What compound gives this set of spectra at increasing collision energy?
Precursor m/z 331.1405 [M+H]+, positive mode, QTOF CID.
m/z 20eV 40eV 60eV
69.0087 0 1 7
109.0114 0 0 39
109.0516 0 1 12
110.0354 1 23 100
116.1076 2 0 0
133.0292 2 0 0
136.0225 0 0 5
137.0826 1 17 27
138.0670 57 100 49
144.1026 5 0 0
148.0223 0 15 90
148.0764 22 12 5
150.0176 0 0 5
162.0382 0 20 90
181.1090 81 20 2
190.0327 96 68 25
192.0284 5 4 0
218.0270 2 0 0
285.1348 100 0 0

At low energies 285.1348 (C15H17N4O2+) dominates the spectrum; 110.0354 (C4H4N3O+) does so at high energies.
Which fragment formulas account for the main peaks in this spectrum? 285.1348 C15H17N4O2+; 181.1090 C8H13N4O+; 148.0764 C9H10NO+; 138.0670 C6H8N3O+; 137.0826 C6H9N4+; 110.0354 C4H4N3O+; 109.0516 C4H5N4+. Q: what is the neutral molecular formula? C16H18N4O4. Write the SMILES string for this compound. c1ccc2c(c1)C(C(=O)O)N(C(=O)c1nn(CC)nc1C)CCO2.
